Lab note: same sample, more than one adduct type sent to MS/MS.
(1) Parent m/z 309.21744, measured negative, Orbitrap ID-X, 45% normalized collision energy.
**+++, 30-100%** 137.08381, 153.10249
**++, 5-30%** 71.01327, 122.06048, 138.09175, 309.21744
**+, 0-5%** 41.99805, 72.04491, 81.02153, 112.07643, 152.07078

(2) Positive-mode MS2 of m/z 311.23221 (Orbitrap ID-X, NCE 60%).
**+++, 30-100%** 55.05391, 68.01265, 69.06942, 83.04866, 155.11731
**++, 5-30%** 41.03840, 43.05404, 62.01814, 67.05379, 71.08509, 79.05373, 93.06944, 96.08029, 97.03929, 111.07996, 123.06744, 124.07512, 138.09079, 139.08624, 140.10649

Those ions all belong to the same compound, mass 310.2247 from 309.21744 as [M-H]-, 310.2249 from 311.23221 as [M+H]+.
1. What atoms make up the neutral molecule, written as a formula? C17H30N2O3
2. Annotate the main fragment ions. from the [M+H]+ precursor, 155.11731 C8H15N2O+; 83.04866 C5H7O+; 69.06942 C5H9+; 68.01265 C3H2NO+; 55.05391 C4H7+
3. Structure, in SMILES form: CCCCCC(O)CCC(=O)NNC1=CC(=O)CC(C)(C)C1
4. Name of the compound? N'-(5,5-dimethyl-3-oxocyclohex-1-en-1-yl)-4-hydroxynonanehydrazide
